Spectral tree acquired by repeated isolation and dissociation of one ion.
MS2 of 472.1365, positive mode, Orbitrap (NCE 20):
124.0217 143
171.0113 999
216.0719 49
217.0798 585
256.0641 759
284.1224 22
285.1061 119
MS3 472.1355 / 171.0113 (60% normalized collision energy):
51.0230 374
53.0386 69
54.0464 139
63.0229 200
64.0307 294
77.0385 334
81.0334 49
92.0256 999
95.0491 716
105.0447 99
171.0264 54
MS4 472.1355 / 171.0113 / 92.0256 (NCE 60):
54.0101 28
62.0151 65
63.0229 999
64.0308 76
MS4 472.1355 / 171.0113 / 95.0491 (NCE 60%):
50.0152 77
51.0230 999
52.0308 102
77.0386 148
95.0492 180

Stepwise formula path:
C23H26N3O4S2+, minus C16H19N3OS gives C7H7O3S+, minus CH3O2S gives C6H4O+
C23H26N3O4S2+, minus C16H19N3OS gives C7H7O3S+, minus CO2S gives C6H7O+
Ion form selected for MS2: [M+H]+
Molecular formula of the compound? C23H25N3O4S2
Top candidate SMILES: COc1ccc(S(=O)(=O)NCCCC(=O)Nc2ccc(Sc3ccc(N)cc3)cc2)cc1
What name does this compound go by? BI-6C9
